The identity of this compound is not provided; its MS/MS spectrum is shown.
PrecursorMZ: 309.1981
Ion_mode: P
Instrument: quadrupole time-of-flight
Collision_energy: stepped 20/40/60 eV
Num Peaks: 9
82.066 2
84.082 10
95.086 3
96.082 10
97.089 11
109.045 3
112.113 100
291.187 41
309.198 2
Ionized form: [M+H]+
Neutral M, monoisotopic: 308.1900
Precursor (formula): C17H26FN2O2+
Annotated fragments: 291.187 C17H24FN2O+; 112.113 C7H14N+; 97.089 C6H11N+
Suggest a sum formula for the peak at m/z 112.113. C7H14N+
Which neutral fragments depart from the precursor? H2O (water) to 291.187
Which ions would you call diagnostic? 109.045 = fluorobenzyl
Elemental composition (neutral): C17H25FN2O2
Rings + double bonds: 6
Structural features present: alcohol, urea, benzene ring, pyrrolidine, aryl fluoride
2D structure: CC(C)(O)C1CCCN1C(=O)NCCCc1cccc(F)c1
